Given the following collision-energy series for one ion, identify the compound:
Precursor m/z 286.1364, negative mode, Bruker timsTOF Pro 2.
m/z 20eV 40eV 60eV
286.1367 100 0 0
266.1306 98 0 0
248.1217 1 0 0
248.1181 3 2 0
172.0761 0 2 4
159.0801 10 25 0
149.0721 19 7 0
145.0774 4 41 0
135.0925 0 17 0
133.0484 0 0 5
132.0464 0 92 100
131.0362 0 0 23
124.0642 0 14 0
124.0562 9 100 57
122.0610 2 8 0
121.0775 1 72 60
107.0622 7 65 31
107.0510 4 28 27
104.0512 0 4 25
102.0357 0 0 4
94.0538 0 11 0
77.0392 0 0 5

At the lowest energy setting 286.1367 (C16H17FN3O-) is the base peak; at the highest, 132.0464 (C8H6NO-) is.
Q: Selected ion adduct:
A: [M-H]-
Q: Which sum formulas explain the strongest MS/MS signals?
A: 266.1306 C16H16N3O-; 159.0801 C11H11O-; 149.0721 C8H9N2O-; 145.0774 C9H9N2-; 135.0925 C8H11N2-; 132.0464 C8H6NO-; 131.0362 C8H5NO-; 124.0562 C7H7FN-
Q: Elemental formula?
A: C16H18FN3O
Q: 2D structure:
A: Cc1ccc(F)c(NC(=O)C2CCc3cnc(C)n3C2)c1
